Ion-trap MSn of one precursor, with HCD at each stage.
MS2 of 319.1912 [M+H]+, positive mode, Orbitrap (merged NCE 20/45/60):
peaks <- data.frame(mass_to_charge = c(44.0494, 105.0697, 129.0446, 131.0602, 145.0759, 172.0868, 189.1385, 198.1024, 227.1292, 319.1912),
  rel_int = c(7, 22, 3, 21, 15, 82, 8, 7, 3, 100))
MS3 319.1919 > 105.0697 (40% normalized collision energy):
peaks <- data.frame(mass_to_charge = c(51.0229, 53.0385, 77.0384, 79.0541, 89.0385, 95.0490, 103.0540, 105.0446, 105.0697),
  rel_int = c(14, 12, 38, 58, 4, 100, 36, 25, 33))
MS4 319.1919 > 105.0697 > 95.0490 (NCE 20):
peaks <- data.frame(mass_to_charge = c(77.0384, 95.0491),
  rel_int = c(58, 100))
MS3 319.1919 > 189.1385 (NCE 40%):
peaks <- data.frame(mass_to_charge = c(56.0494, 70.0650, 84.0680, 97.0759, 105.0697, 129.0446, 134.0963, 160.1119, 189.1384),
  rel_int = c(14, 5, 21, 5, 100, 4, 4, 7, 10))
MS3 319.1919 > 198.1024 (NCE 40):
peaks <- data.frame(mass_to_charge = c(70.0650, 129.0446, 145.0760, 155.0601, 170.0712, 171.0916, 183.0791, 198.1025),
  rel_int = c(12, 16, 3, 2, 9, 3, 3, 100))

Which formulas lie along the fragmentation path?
C20H23N4+ -(C12H14N4)-> C8H9+
C20H23N4+ -(C8H6N2)-> C12H17N2+
C20H23N4+ -(C8H11N)-> C12H12N3+
Q: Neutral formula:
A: C20H22N4
Q: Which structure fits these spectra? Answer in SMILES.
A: c1ccc(CCN2CCN(c3ncnc4ccccc34)CC2)cc1
